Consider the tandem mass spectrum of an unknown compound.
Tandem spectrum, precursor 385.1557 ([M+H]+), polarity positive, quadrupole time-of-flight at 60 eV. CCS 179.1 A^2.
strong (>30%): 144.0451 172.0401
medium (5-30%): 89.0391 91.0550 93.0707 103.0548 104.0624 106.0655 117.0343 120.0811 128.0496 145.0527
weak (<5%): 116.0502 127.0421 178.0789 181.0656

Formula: C24H20N2O3
Groups: amide; benzene ring; pyridine
Smiles: O=C(NCc1ccc(COc2ccccc2)cc1)c1c[nH]c(=O)c2ccccc12
